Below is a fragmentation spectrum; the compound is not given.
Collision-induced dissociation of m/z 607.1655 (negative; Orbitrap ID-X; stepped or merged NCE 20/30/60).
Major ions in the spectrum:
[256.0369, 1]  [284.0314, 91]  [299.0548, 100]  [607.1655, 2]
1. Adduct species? [M-H]-
2. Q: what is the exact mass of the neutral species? 608.1741
3. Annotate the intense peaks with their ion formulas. 299.0548 C16H11O6-, 284.0314 C15H8O6-
4. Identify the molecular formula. C28H32O15
5. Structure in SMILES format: COc1ccc(-c2cc(=O)c3c(O)cc(OC4OC(COC5OC(C)C(O)C(O)C5O)C(O)C(O)C4O)cc3o2)cc1O
6. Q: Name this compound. diosmin
